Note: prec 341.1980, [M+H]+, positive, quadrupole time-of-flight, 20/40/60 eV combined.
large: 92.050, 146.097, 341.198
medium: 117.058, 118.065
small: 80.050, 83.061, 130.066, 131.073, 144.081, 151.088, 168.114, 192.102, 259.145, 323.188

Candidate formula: C19H24N4O2
Output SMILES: Cc1cnn(C2C(O)CC2NC(=O)C2(c3cccnc3)CCCC2)c1
